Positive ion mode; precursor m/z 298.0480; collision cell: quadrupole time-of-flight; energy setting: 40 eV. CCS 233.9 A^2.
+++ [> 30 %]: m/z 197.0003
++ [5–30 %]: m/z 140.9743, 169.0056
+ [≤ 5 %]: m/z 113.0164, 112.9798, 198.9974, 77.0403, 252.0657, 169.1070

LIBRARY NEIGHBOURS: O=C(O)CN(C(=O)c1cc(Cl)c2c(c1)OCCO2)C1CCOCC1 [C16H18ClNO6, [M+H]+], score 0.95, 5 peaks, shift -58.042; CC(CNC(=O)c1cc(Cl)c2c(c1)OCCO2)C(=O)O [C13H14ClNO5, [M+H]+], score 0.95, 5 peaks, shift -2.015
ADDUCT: [M+H]+
NEUTRAL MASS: 297.0404
CANDIDATE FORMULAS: C13H12ClNO5 (+1.1 ppm), C10H14F2NO3PS (+2.4 ppm), C10H9FN5O3P (-6.7 ppm), C6H14F3N3O3S2 (-7.2 ppm), C14H10F3NOS (-9.4 ppm); 57 CHNOPSFCl formulas within 10 ppm
FORMULA: C13H12ClNO5
FRAGMENTS: 197.0003 C9H6ClO3+, 169.0056 C8H6ClO2+, 140.9743 C6H2ClO2+, 113.0164 C6H6Cl+
SMILES: c1c(C(=O)NC2(C(=O)O)CC2)cc(Cl)c2c1OCCO2
